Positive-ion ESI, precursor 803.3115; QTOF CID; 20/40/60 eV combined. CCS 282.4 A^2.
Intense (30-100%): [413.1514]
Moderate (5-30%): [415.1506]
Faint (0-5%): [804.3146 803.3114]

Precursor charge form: [2M+Na]+
Formula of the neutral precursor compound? C20H26N2O4S
